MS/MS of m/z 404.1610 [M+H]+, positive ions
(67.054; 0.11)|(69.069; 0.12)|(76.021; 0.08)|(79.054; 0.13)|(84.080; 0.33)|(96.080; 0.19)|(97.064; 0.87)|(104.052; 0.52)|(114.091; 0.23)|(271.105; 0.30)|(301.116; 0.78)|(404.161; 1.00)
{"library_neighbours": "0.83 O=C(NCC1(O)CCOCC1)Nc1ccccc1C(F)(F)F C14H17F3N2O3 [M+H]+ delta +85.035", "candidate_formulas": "C18H24F3N3O2S (-1.0 ppm), C12H23F6N3O5 (-1.2 ppm), C14H28Cl2FN5O3 (-4.0 ppm); 61 CHNOPSFCl formulas within 5 ppm", "formula": "C18H24F3N3O2S", "fragments": "301.116 C14H16F3N2O2+, 271.105 C13H14F3N2O+, 114.091 C6H12NO+, 104.052 C4H10NS+, 97.064 C6H9O+, 96.080 C6H10N+, 84.080 C5H10N+, 79.054 C6H7+", "smiles": "O=C(NCC1(N2CCSCC2)CCOCC1)Nc1cccc(C(F)(F)F)c1", "instrument": "Orbitrap ID-X", "collision_energy": "stepped or merged NCE 20/30/60"}
